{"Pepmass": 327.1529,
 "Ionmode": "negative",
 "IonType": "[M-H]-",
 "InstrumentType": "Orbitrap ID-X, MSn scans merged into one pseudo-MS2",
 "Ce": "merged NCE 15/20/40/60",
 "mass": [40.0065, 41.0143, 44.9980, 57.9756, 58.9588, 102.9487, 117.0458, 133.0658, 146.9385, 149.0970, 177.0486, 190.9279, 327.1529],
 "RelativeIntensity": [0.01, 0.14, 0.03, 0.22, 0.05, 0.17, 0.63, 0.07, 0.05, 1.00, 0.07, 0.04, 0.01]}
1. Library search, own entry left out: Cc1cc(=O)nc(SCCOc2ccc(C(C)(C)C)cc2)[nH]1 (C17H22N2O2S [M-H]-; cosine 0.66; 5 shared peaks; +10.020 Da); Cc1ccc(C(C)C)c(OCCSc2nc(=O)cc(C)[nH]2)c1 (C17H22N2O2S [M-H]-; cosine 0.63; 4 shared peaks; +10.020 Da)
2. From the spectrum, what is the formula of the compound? C19H24N2OS
3. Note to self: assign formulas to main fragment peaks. 149.0970 C10H13O-; 133.0658 C9H9O-; 57.9756 CNS-
4. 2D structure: c1ccccc1NC(=S)NCCOc1ccc(C(C)(C)C)cc1
